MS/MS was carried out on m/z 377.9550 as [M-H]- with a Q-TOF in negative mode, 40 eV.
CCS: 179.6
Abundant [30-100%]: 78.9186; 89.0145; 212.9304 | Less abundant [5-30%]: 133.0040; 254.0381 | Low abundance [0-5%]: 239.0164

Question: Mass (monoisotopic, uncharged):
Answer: 378.9626
Question: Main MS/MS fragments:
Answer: 254.0381 C13H8N3OS-; 78.9186 Br-
Question: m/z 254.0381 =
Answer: C13H8N3OS-
Question: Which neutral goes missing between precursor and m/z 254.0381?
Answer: CHBrO2
Question: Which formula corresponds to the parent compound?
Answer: C14H10BrN3O3S
Question: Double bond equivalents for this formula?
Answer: 11
Question: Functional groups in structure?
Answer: amide, methoxy, benzene ring, furan, aryl bromide
Question: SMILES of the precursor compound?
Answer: COc1cccc(-c2nsc(NC(=O)c3ccoc3Br)n2)c1
